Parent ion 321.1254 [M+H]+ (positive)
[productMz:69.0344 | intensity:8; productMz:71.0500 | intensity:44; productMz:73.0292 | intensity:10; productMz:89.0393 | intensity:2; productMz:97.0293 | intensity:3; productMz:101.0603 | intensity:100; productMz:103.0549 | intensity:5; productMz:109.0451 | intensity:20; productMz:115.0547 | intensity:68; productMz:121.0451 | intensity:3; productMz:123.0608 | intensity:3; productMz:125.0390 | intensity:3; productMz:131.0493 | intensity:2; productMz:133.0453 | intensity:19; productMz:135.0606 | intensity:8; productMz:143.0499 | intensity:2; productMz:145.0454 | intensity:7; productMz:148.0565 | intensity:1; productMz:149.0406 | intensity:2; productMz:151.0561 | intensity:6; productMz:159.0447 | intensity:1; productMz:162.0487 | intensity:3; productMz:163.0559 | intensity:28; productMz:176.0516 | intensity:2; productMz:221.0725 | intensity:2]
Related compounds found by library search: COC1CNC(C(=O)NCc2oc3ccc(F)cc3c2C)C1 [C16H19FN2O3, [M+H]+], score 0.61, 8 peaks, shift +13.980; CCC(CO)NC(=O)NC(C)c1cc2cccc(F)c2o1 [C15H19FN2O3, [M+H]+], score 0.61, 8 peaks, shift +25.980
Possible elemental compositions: C18H21ClO3 (+0.6 ppm), C16H17FN2O4 (+2.8 ppm), C14H17ClN6O (+9.0 ppm), C15H25ClO3S (-9.9 ppm); 58 CHNOPSFCl formulas within 10 ppm
State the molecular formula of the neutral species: C16H17FN2O4
Precursor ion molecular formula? C16H18FN2O4+
Which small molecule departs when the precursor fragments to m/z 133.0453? C7H12N2O4
Are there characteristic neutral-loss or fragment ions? 109.0451 = fluorobenzyl
Assigned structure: COC1(c2nnc(C3(Oc4ccccc4F)CC3)o2)CCOC1
Name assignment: 2-[1-(2-fluorophenoxy)cyclopropyl]-5-(3-methoxyoxolan-3-yl)-1,3,4-oxadiazole
Which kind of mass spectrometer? Bruker timsTOF Pro 2
Collision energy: 40 eV
CCS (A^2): 172.5
